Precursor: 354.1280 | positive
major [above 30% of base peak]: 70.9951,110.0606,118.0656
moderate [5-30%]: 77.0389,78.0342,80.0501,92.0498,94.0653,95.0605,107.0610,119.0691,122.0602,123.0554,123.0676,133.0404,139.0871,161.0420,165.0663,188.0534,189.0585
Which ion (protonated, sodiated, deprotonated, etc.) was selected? [M+H]+. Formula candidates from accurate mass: C19H19N3O2S (+2.6 ppm), C15H19N3O7 (-4.5 ppm), C21H20ClNO2 (+7.0 ppm), C12H16FN9OS (+7.0 ppm), C16H20F5NS (-8.3 ppm); 80 CHNOPSFCl formulas within 10 ppm. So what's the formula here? C19H19N3O2S. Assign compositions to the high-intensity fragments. 188.0534 C11H10NS+; 123.0554 C6H7N2O+; 110.0606 C6H8NO+; 94.0653 C6H8N+; 92.0498 C6H6N+. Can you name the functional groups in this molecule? amide, methoxy, benzene ring, pyridine, thiazole. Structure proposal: COc1cc(CNC(=O)Cc2csc(-c3ccc(C)cc3)n2)ccn1. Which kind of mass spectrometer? Bruker timsTOF Pro 2. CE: 60 eV. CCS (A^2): 192.0.
